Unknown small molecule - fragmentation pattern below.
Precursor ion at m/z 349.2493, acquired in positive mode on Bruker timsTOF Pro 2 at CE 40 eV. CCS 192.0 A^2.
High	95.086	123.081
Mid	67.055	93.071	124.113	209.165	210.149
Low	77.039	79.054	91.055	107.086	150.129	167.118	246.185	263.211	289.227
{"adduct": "[M+H]+", "neutral_mass": "348.2413", "formula": "C20H32N2O3", "groups": "amide; methoxy; pyrrolidine", "smiles": "COC(C)C(=O)N1CC2(CCC2)CC1CNC(=O)C12CCCCC1C2"}
